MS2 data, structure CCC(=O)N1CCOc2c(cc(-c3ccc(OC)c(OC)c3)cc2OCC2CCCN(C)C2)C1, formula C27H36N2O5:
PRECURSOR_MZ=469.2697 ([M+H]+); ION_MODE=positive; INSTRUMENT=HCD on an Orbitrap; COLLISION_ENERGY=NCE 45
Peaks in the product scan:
469.2693 <7> 370.2015 <18> 113.1193 <3> 112.1116 <100> 110.0960 <64> 100.0752 <28> 84.0803 <4> 70.0647 <3> 58.0648 <58> 44.0493 <2>
